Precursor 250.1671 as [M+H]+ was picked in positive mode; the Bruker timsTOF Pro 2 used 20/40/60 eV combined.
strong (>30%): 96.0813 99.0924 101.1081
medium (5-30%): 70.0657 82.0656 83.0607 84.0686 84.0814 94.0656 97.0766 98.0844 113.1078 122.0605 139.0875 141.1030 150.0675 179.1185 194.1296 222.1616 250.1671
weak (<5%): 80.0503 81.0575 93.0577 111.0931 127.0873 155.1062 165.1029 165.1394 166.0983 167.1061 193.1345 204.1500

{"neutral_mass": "249.1590", "precursor_ion": "C12H20N5O+", "fragments": "101.1081 C5H13N2+, 99.0924 C5H11N2+, 96.0813 C6H10N+", "formula": "C12H19N5O", "rdbe": "6", "groups": "amide, secondary amine, piperazine", "smiles": "CC1CN(C(=O)Cn2cc(C3CC3)nn2)CCN1"}
